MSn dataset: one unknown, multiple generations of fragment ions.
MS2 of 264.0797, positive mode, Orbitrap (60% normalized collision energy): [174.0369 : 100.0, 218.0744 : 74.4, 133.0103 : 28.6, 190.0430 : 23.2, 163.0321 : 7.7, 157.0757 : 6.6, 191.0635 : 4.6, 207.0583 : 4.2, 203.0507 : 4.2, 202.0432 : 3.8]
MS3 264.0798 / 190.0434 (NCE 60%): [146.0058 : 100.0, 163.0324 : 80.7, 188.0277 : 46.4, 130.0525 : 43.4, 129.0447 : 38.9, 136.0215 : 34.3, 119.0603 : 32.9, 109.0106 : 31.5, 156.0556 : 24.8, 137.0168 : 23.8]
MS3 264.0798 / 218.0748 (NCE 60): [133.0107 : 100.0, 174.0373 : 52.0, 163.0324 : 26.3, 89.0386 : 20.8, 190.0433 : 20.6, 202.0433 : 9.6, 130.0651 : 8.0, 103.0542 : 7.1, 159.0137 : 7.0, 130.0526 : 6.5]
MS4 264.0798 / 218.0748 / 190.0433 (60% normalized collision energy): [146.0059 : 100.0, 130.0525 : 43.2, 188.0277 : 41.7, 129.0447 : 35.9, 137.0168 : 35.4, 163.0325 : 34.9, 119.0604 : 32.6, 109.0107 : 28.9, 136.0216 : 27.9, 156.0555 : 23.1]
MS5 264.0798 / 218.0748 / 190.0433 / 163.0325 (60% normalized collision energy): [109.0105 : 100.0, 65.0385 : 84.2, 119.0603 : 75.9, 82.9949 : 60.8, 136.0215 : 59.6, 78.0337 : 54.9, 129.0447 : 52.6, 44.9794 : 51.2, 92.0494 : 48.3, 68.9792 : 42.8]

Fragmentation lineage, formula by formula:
C12H14N3O2S+, minus C3H6O2 gives C9H8N3S+
C12H14N3O2S+, minus CH2O2 gives C11H12N3S+, minus C2H4 gives C9H8N3S+, minus CHN gives C8H7N2S+
{"adduct": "[M+H]+", "formula": "C12H13N3O2S", "smiles": "O=C(O)CNc1ncnc2sc3c(c12)CCCC3"}
